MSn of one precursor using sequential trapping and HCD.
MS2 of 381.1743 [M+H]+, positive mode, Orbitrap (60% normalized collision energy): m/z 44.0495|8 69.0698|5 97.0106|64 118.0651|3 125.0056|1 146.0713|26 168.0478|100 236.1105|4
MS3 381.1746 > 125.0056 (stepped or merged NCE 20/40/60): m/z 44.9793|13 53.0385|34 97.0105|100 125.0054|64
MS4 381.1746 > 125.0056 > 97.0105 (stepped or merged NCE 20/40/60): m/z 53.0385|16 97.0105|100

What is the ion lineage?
C21H25N4OS+ -(C15H20N4)-> C6H5OS+ -(CO)-> C5H5S+
Question: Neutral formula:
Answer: C21H24N4OS
Question: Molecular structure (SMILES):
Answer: n1c(-c2ccncc2)ccn1CCN(C(=O)Cc1cccs1)C1CCCC1
